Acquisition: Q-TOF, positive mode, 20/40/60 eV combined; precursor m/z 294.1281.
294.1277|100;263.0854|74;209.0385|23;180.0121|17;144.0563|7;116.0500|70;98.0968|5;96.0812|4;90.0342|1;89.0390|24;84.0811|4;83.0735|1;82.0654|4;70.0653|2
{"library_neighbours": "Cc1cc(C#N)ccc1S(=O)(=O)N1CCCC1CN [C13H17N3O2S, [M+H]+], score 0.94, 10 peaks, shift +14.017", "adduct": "[M+H]+", "formula": "C14H19N3O2S", "fragments": "263.0854 C13H15N2O2S+, 209.0385 C9H9N2O2S+, 180.0121 C8H6NO2S+, 116.0500 C8H6N+, 98.0968 C6H12N+, 96.0812 C6H10N+, 89.0390 C7H5+, 82.0654 C5H8N+", "neutral_losses": "CH5N (methylamine) to 263.0854", "rdbe": "7", "smiles": "CNCC1CCCN1S(=O)(=O)c1ccc(C#N)cc1C"}
